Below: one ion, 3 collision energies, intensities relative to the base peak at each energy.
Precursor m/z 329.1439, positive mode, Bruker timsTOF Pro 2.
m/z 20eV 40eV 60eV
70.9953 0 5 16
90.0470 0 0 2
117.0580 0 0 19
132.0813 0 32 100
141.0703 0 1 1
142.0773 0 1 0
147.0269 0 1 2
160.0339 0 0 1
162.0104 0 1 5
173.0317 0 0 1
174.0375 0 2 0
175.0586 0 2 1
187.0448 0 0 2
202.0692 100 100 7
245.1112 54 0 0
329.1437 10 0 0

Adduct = [M+H]+
Formula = C17H20N4OS
Smiles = CCc1ccc(-c2nc(CN(C)Cc3noc(C)n3)cs2)cc1
